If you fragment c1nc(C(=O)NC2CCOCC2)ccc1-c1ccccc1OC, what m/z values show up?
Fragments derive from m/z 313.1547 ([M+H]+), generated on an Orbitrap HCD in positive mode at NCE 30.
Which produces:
85.0645 24
184.0747 23
202.0859 89
211.0865 45
229.0973 45
230.0813 100
241.0973 35
313.1534 32
